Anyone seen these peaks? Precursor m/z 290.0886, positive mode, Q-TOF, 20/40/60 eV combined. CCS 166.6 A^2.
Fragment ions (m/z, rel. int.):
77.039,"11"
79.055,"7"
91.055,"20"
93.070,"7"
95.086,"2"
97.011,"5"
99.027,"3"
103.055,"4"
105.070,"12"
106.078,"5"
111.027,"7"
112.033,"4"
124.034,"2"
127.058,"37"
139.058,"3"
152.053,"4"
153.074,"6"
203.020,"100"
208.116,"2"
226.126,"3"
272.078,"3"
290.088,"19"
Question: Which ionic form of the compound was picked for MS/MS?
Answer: [M+H]+
Question: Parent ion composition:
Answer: C12H20NO3S2+
Question: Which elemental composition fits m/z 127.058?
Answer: C7H11S+
Question: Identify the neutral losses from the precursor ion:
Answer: H2O (water) to 272.078
Question: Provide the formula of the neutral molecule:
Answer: C12H19NO3S2
Question: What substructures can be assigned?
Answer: alcohol, sulfonamide, thiophene
Question: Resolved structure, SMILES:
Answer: CC1(O)CN(S(=O)(=O)c2ccc(C(C)(C)C)s2)C1
Question: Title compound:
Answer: 1-[(5-tert-butylthiophen-2-yl)sulfonyl]-3-methylazetidin-3-ol
